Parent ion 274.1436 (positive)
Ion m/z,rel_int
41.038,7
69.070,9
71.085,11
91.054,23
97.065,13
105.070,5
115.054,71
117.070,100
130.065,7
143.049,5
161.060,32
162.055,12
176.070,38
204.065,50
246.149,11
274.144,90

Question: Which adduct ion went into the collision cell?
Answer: [M+H]+
Question: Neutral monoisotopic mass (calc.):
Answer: 273.1365
Question: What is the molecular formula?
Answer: C16H19NO3
Question: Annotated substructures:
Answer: carboxylic acid; amide; benzene ring
Question: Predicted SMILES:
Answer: CCC1(C(=O)N2CCc3c(cccc3C(=O)O)C2)CC1
Question: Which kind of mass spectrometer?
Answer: Orbitrap ID-X
Question: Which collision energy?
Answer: NCE 20/30/60 merged
